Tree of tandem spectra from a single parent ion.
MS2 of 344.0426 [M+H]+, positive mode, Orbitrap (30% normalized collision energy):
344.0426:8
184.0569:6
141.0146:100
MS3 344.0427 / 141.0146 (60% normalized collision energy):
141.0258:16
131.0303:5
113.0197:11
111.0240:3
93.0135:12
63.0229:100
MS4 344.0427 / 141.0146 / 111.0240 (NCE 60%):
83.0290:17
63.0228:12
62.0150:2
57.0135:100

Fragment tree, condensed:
C14H13ClF2N3OS+, minus C7H10ClN3S gives C7H3F2O+
1. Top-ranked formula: C14H12ClF2N3OS
2. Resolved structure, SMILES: O=C(c1c(F)cccc1F)N1CCN(c2ncc(Cl)s2)CC1
